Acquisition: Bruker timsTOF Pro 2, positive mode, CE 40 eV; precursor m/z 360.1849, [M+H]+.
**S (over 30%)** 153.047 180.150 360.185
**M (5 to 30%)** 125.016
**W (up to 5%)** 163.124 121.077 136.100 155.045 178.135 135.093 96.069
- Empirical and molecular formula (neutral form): C20H26ClN3O
- What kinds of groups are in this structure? amide; benzene ring; piperidine; imidazole; aryl chloride
- Structure, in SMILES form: Cn1ccnc1CC1CCCN(C(=O)C(C)(C)c2ccc(Cl)cc2)C1
